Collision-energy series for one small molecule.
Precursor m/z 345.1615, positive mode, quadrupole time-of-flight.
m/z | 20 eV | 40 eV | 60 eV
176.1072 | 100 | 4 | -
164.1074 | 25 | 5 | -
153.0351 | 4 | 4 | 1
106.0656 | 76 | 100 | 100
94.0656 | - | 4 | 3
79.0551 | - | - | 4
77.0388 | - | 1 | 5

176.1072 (C11H14NO+) is most intense at low collision energy but is overtaken by 106.0656 (C7H8N+) at high collision energy.
Question: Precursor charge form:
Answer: [M+H]+
Question: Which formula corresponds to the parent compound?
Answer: C19H21FN2O3
Question: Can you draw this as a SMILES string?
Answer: c1cc(CNC(=O)c2ccc(F)c(OC)c2)ccc1NC(=O)C(C)C
Question: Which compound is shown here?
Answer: 4-fluoro-3-methoxy-N-{[4-(2-methylpropanamido)phenyl]methyl}benzamide
